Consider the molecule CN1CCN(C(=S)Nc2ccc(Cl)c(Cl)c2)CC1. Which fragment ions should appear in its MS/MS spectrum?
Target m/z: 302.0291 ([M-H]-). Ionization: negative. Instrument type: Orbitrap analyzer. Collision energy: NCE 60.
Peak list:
dominant, 30-100%:
57.975 [CNS-], 201.928 [C7H2Cl2NS-]
intermediate, 5-30%:
165.952 [C7HClNS-], 176.933, 302.028 [C12H14Cl2N3S-]
minor, 0-5%:
159.972 [C6H4Cl2N-]
